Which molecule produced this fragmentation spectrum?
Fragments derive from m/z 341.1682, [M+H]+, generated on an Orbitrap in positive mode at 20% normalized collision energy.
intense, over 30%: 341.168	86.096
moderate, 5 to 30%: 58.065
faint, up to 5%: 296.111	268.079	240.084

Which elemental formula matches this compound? C20H24N2OS. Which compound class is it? Phenothiazines. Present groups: ketone; tertiary amine; aniline nitrogen; benzene ring. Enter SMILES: CCC(=O)c1ccc2c(c1)N(CCCN(C)C)c1ccccc1S2. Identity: Propionylpromazine.
